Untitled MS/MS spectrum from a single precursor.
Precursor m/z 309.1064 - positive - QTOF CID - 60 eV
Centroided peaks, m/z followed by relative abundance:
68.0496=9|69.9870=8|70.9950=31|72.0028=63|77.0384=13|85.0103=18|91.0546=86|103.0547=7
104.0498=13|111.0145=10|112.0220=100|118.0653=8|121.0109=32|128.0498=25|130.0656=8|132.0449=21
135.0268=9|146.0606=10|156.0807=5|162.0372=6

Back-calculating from [M+H]+, 309.1064 - 1.0073 yields a neutral mass of 308.0991 Da.
55 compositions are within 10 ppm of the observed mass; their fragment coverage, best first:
C15H17FN2O2S -1.1 ppm, 100%
C18H16N2OS +2.6 ppm, 100%
C8H14F2N8OS +3.9 ppm, 100%
C8H17FN8S2 -3.4 ppm, 93%
Candidate C18H16N2OS preferred (+2.6 ppm, RDBE 12); candidates such as C15H17FN2O2S achieve the same coverage only with more heteroatom kinds.
Can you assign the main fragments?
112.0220 C5H6NS+, loss of C13H11NO
111.0145 C5H5NS+, loss of C13H12NO
104.0498 C7H6N+, loss of C11H11NOS
91.0546 C7H7+, loss of C11H10N2OS; benzyl/tropylium
77.0384 C6H5+, loss of C12H12N2OS; phenyl
Our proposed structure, c1ccccc1Cc1nc(C)c(C(=O)Nc2ccccc2)s1, matches the formula C18H16N2OS.
